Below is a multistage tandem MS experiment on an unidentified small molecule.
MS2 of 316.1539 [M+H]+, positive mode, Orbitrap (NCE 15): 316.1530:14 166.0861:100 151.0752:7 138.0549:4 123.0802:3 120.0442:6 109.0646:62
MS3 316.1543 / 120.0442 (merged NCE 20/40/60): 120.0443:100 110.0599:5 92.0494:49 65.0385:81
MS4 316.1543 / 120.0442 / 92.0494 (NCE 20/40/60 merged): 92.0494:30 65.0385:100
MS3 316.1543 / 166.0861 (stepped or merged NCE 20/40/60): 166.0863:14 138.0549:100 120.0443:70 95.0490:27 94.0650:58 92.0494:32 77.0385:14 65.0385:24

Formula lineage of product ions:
C18H22NO4+, minus C11H16O3 gives C7H6NO+, minus CO gives C6H6N+
C18H22NO4+, minus C9H10O2 gives C9H12NO2+
{"formula": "C18H21NO4", "smiles": "CCOC(=O)c1ccc(NC(=O)CCc2ccc(CC)o2)cc1"}
